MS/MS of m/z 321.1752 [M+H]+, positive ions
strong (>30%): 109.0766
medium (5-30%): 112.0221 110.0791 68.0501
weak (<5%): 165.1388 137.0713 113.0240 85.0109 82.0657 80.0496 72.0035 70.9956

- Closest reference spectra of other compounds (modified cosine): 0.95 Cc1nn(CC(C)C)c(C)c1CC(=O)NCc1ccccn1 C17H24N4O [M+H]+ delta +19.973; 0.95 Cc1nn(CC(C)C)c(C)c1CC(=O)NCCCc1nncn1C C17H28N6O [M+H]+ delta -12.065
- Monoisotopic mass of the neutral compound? 320.1671
- Formulas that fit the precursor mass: C16H24N4OS (+2.6 ppm), C15H26ClFN2O2 (+3.9 ppm), C20H26ClF (-8.7 ppm), C16H21FN4O2 (+9.6 ppm); 27 CHNOPSFCl formulas within 10 ppm
- Empirical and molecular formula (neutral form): C16H24N4OS
- What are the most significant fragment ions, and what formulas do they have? 112.0221 C5H6NS+; 109.0766 C6H9N2+
- What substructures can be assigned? amide, pyrazole, thiazole
- Annotated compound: 2-[3,5-dimethyl-1-(2-methylpropyl)-1H-pyrazol-4-yl]-N-[(4-methyl-1,3-thiazol-2-yl)methyl]acetamide
- Elucidated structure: Cc1csc(CNC(=O)Cc2c(C)nn(CC(C)C)c2C)n1
- MS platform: Bruker timsTOF Pro 2
- Collision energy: 60 eV
- Collision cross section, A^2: 185.0
